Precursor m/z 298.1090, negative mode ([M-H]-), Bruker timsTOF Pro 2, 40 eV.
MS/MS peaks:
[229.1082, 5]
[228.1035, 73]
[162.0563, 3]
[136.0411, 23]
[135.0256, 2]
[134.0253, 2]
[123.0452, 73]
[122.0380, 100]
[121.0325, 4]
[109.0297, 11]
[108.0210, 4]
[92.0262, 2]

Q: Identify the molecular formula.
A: C17H17NO4
Q: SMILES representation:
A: O=C(O)c1ccc(CNCc2cccc3c2OCCO3)cc1
